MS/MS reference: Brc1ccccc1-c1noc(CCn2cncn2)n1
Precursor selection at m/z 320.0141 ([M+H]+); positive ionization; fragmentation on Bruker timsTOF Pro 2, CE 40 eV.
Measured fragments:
strong (>30%): 154.950 [C6H4Br+] 194.956 [C7H4BrN2+] 208.971 [C8H6BrN2+] 222.951 [C8H4BrN2O+]
medium (5-30%): 182.956 222.987 [C9H8BrN2+]
weak (<5%): 70.040 [C2H4N3+] 116.038 [C7H4N2+] 248.980
Ion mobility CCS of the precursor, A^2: 162.7
